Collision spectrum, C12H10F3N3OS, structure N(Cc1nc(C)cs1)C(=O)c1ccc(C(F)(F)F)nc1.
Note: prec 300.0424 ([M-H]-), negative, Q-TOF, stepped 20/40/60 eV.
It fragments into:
        Mass       Height          ion
    300.0429          100 C12H9F3N3OS-
    146.0225           85     C6H3F3N-
     98.0077           65
    153.0129           33    C6H5N2OS-
     68.9965           12         CF3-
     76.0197            4       C5H2N-
    125.0182            4     C5H5N2S-
Collision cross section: 164.5
